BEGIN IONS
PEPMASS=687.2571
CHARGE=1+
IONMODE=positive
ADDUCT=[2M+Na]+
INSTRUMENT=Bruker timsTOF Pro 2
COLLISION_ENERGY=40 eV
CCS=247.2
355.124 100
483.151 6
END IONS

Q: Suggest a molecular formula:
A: C18H18F2N2O2
